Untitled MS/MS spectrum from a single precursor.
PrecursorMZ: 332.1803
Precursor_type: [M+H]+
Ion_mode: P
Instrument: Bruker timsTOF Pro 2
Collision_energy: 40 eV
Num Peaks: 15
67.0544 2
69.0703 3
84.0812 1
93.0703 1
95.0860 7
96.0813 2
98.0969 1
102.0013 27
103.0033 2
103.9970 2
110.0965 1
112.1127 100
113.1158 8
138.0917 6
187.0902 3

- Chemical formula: C18H25N3OS
- Compound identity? 2-{[2-(3-methylpyrrolidin-1-yl)ethyl]sulfanyl}-5-(2-phenylpropyl)-1,3,4-oxadiazole
- Suggested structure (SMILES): CC1CCN(CCSc2nnc(CC(C)c3ccccc3)o2)C1
